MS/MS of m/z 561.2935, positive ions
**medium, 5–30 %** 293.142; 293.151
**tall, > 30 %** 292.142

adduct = [2M+Na]+
formula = C16H19N3O
precursor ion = C32H38N6NaO2+
fragments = 292.142 C16H19N3NaO+
instrument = Bruker timsTOF Pro 2
collision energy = 40 eV
ccs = 247.9
